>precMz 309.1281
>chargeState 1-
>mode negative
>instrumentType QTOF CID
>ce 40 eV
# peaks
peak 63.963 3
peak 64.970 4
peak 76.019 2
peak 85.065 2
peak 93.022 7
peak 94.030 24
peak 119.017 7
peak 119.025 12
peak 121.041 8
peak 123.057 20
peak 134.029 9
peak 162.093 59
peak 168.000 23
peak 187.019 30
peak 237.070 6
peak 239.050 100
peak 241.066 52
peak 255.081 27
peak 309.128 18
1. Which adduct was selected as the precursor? [M-H]-
2. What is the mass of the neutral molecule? 310.1351
3. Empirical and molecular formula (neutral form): C15H22N2O3S
4. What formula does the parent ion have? C15H21N2O3S-
5. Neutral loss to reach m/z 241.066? C5H8
6. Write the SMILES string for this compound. CC1(S(=O)(=O)NCc2ccc(OC3CCCC3)nc2)CC1
7. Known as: N-{[6-(cyclopentyloxy)pyridin-3-yl]methyl}-1-methylcyclopropane-1-sulfonamide
